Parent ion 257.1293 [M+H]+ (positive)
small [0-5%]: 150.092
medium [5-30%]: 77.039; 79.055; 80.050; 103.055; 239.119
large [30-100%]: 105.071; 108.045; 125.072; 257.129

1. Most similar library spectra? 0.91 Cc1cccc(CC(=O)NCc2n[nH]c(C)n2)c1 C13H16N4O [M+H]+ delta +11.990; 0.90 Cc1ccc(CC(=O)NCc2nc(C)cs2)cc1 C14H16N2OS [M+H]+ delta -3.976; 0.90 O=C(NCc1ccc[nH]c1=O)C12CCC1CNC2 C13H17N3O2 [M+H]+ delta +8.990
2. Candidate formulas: C7H18ClFN6O (+2.2 ppm), C15H16N2O2 (+3.3 ppm), C10H16F4N2O (+8.4 ppm); 19 CHNOPSFCl formulas within 10 ppm
3. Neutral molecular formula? C15H16N2O2
4. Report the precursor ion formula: C15H17N2O2+
5. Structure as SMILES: Cc1cccc(CC(=O)NCc2ncccc2O)c1
6. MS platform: Bruker timsTOF Pro 2
7. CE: stepped 20/40/60 eV
